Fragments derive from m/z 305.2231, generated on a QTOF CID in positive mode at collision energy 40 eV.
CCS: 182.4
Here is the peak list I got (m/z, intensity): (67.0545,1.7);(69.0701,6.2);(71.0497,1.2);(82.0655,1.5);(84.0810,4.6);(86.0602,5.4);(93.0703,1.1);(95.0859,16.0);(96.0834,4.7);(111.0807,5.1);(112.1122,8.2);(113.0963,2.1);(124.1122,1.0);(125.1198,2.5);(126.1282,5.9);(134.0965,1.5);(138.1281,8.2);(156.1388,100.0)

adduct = [M+H]+
neutral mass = 304.2151
precursor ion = C18H29N2O2+
fragments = 156.1388 C9H18NO+, 112.1122 C7H14N+, 95.0859 C7H11+
formula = C18H28N2O2
rdbe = 6
smiles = CCCC1(CO)CCN(CC(=O)Nc2cccc(CC)c2)C1
